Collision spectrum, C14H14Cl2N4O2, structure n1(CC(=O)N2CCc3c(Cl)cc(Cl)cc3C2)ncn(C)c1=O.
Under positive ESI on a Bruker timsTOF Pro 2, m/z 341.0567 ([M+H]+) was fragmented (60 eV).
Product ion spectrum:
[100.051;4 C3H6N3O+, 112.051;100 C4H6N3O+, 115.055;20 C9H7+, 130.067;3 C9H8N+, 131.073;7 C9H9N+, 149.016;10 C9H6Cl+, 150.023;17 C9H7Cl+, 151.031;3 C9H8Cl+, 152.038;3 C9H9Cl+, 162.023;4, 164.027;3 C9H7ClN+, 165.036;3, 172.992;13 C8H7Cl2+, 178.043;7 C10H9ClN+, 184.993;5 C9H7Cl2+, 200.001;5, 202.018;6 C9H10Cl2N+, 214.019;8 C10H10Cl2N+]
CCS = 177.7
